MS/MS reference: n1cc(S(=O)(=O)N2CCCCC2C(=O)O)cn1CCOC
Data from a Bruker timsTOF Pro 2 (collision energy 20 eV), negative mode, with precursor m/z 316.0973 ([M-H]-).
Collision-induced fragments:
# mass, int
189.0341, 100
316.0975, 79
125.0723, 11
245.0974, 5
CCS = 167.4
